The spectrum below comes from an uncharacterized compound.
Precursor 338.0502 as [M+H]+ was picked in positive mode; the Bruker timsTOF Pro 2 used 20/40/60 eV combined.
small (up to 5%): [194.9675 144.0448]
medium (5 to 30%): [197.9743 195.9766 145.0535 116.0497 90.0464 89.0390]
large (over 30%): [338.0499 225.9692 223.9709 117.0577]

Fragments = 223.9709 C9H7BrNO+; 195.9766 C8H7BrN+; 145.0535 C9H7NO+; 117.0577 C8H7N+; 116.0497 C8H6N+
Formula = C14H16BrN3O2
Groups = amide; pyridine; pyrrolidine; aryl bromide
Smiles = C1CC1c1ncc(Br)cc1C(=O)N1CCC(C(N)=O)C1
